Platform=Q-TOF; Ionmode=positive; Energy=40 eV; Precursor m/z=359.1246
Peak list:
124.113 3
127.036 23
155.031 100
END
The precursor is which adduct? [M+H]+
So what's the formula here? C16H20F2N2O3S
Substructures: amide, sulfonamide, benzene ring
Structure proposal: O=C(c1ccc(C(F)F)cc1)N1CC(S(=O)(=O)NC2CCCC2)C1
